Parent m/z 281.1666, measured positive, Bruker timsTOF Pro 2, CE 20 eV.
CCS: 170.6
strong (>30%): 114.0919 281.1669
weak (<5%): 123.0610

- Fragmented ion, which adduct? [M+H]+
- Formulas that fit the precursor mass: C15H21FN2O2 (+2.2 ppm), C14H26ClFO2 (-4.3 ppm), C18H20N2O (+6.3 ppm); 13 CHNOPSFCl formulas within 10 ppm
- Formula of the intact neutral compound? C15H21FN2O2
- Which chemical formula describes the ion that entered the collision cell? C15H22FN2O2+
- Enter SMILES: Cc1cc(CNC(=O)C(C)N2CCOCC2)ccc1F
